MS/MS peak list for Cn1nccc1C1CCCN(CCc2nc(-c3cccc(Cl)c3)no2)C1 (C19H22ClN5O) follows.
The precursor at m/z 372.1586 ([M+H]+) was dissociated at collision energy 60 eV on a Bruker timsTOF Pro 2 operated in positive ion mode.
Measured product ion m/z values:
70.066 (56), 82.066 (14), 83.073 (18), 95.061 (100), 109.077 (38), 135.092 (40), 149.108 (16), 178.134 (21)
Collision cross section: 190.5
